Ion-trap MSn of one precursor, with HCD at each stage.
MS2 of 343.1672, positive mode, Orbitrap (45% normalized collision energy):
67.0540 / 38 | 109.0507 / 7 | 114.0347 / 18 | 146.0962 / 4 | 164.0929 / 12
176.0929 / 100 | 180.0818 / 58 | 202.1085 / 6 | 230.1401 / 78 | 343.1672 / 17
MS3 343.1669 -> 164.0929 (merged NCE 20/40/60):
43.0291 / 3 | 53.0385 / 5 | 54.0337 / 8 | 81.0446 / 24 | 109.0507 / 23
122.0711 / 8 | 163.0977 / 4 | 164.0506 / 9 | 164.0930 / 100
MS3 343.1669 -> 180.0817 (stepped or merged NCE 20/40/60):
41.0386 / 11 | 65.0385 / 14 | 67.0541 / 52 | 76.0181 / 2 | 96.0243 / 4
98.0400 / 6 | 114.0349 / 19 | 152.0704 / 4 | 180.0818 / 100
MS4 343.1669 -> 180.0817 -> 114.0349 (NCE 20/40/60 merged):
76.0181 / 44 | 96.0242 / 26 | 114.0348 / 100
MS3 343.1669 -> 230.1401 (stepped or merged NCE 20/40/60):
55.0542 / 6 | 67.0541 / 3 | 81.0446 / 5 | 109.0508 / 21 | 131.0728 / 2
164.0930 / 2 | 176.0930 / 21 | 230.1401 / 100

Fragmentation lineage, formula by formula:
C17H20FN6O+ -(C10H10FNO)-> C7H10N5+
C17H20FN6O+ -(C7H9N5)-> C10H11FNO+ -(C5H6)-> C5H5FNO+
C17H20FN6O+ -(C5H4FNO)-> C12H16N5+
Precursor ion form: [M+H]+. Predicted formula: C17H19FN6O. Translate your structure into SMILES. Cc1nc2ncnn2c(N2CCC(COc3ccc(F)cn3)C2)c1C.
